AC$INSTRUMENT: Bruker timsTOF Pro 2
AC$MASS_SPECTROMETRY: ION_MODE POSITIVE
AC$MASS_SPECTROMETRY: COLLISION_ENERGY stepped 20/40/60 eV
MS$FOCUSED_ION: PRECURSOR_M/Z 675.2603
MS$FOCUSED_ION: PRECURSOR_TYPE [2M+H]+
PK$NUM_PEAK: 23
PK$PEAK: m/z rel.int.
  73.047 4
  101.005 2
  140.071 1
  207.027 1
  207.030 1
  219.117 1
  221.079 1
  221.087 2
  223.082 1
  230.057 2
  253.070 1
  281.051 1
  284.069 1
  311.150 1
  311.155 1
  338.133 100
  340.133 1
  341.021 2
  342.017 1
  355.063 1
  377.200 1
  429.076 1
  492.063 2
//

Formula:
C14H14F3N7
Propose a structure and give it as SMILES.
c1(C)cc(N2CCC(c3ncc[nH]3)C2)n2nc(C(F)(F)F)nc2n1
